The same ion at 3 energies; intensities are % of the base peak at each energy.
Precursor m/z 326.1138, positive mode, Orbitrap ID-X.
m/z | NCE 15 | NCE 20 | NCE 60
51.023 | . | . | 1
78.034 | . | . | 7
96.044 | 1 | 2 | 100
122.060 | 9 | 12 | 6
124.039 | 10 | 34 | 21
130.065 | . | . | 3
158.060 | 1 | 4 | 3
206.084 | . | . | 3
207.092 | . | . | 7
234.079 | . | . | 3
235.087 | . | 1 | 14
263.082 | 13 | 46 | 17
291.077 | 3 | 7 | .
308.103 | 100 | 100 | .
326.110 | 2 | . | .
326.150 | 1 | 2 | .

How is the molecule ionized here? [M+H]+. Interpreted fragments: 308.103 C17H14N3O3+, 263.082 C16H11N2O2+, 235.087 C15H11N2O+, 122.060 C7H8NO+. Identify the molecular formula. C17H15N3O4. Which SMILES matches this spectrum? NC(=O)CN1C(=O)C(O)(CC(=O)c2ccccn2)c2ccccc21.
